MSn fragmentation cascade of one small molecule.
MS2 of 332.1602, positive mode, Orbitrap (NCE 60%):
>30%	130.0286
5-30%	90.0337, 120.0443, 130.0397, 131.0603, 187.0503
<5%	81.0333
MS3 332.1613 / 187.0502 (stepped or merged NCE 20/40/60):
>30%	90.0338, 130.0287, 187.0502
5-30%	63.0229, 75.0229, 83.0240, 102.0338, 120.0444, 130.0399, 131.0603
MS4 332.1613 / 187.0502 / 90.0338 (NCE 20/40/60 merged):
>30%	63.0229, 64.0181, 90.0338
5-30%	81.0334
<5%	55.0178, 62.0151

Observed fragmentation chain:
C17H22N3O4+, minus C7H15NO2 gives C10H7N2O2+, minus C4H3NO2 gives C6H4N+
{"adduct": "[M+H]+", "formula": "C17H21N3O4", "smiles": "COCC1(O)CCN(C(=O)c2ccccc2-c2nc(C)no2)CC1"}
